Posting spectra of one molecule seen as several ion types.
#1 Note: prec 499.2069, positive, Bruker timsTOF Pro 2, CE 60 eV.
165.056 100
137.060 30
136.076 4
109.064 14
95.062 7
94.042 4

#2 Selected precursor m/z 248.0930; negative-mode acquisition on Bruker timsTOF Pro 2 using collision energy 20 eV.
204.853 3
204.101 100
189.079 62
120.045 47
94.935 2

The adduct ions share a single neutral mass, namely 249.0998 from 499.2069 as [2M+H]+; 249.1003 from 248.0930 as [M-H]-.
1. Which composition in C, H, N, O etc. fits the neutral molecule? C13H15NO4
2. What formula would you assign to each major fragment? from the [2M+H]+ precursor, 165.056 C9H9O3+, 137.060 C8H9O2+, 136.076 C8H10NO+, 109.064 C7H9O+, 94.042 C6H6O+
3. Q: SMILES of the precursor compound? COc1ccc(C(NC(=O)C2CC2)C(=O)O)cc1
